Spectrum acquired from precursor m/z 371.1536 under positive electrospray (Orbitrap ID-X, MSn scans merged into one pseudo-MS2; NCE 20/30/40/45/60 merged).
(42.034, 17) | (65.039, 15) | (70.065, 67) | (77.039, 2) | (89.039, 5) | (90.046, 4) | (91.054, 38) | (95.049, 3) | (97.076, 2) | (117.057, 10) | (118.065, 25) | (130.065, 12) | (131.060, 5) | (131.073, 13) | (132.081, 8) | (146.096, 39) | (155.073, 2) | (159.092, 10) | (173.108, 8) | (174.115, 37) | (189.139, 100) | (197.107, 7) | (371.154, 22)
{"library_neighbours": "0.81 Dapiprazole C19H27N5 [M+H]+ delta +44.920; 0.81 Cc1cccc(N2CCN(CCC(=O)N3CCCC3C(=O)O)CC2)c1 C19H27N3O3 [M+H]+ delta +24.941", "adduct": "[M+H]+", "formula": "C19H22N4O2S", "precursor_ion": "C19H23N4O2S+", "fragments": "189.139 C12H17N2+, 174.115 C11H14N2+, 146.096 C10H12N+, 118.065 C8H8N+, 91.054 C7H7+, 70.065 C4H8N+, 65.039 C5H5+, 42.034 C2H4N+", "groups": "tertiary amine, aniline nitrogen, sulfonamide, benzene ring, piperazine", "smiles": "C(C1=NS(=O)(=O)c2ccccc2N1)N1CCN(c2ccccc2C)CC1", "name": "3-{[4-(2-methylphenyl)piperazin-1-yl]methyl}-2H-1lambda6,2,4-benzothiadiazine-1,1-dione"}
